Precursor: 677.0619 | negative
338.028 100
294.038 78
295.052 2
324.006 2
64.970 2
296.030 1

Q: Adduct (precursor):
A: [2M-H]-
Q: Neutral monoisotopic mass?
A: 339.0343
Q: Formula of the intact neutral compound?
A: C12H15ClFNO5S
Q: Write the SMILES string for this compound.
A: COc1c(C(=O)O)cc(Cl)cc1S(=O)(=O)NCC(C)(C)F
Q: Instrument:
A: Bruker timsTOF Pro 2
Q: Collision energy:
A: 20 eV
Q: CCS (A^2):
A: 235.2
